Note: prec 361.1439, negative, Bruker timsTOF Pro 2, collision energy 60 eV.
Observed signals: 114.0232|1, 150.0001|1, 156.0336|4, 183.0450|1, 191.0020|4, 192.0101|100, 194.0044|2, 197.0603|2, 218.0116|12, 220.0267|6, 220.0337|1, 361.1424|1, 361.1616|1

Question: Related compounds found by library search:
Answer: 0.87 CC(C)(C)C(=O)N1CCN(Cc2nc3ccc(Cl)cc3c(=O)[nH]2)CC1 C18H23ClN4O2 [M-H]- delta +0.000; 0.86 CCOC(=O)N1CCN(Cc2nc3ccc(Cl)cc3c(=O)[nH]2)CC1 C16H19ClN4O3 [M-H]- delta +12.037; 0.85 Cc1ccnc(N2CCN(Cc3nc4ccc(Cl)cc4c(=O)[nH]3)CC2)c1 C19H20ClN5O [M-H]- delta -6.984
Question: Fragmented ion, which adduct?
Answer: [M-H]-
Question: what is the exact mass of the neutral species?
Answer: 362.1510
Question: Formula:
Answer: C18H23ClN4O2
Question: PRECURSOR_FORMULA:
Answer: C18H22ClN4O2-
Question: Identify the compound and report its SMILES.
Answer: CCN1CCC2OCCN(Cc3nc4ccc(Cl)cc4c(=O)[nH]3)C2C1
